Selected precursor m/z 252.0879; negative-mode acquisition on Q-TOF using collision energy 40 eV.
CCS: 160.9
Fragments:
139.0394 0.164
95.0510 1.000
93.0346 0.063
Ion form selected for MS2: [M-H]-
Assigned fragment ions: 95.0510 C6H7O-; 93.0346 C6H5O-
Give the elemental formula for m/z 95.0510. C6H7O-
Which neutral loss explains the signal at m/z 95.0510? C6H7NO4
State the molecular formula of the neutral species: C12H15NO5
So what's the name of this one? 4-(2,5-dimethylfuran-3-carbonyl)morpholine-3-carboxylic acid
Molecular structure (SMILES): Cc1cc(C(=O)N2CCOCC2C(=O)O)c(C)o1
